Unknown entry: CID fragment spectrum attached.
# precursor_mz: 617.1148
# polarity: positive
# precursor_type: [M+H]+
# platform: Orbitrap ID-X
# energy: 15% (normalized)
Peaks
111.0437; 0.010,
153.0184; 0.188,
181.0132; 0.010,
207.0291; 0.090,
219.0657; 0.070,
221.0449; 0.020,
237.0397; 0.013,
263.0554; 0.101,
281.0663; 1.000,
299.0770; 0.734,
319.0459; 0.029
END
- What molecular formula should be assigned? C28H24O16
- Predicted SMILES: CC1OC(Oc2c(-c3cc(O)c(O)c(O)c3)oc3cc(O)cc(O)c3c2=O)C(OC(=O)c2cc(O)c(O)c(O)c2)C(O)C1O
- State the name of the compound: Gallomyricitrin
